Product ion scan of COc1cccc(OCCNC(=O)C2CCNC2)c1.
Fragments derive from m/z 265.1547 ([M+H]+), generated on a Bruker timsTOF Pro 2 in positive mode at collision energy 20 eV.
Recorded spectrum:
(70.066) 3.8
(98.061) 30.8
(99.092) 2.5
(112.076) 13.1
(137.060) 8.4
(141.103) 100.0
(163.076) 6.6
(168.102) 11.8
(180.102) 14.0
(236.129) 28.1
(247.145) 4.7
(265.156) 87.6
CCS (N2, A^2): 164.2
